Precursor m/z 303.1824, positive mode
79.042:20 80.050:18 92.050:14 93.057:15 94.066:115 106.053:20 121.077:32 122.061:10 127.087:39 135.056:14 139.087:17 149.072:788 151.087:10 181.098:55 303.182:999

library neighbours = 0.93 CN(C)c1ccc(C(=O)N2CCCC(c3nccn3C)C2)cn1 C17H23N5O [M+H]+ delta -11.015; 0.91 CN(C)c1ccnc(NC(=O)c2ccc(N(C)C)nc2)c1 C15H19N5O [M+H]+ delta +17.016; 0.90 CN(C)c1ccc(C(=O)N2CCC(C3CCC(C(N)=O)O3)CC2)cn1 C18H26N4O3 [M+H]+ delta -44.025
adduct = [M+H]+
neutral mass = 302.1743
candidate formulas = C16H22N4O2 (+2.8 ppm), C11H22F4N4O (+7.1 ppm), C9H19FN10O (+7.9 ppm); 17 CHNOPSFCl formulas within 10 ppm
formula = C16H22N4O2
precursor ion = C16H23N4O2+
fragments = 181.098 C9H13N2O2+; 149.072 C8H9N2O+; 94.066 C6H8N+
smiles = CN(C)c1ccc(C(=O)N2CCCC3(CNC(=O)C3)C2)cn1
name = 7-[6-(dimethylamino)pyridine-3-carbonyl]-2,7-diazaspiro[4.5]decan-3-one
instrument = Bruker timsTOF Pro 2
collision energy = stepped 20/40/60 eV
ccs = 170.3
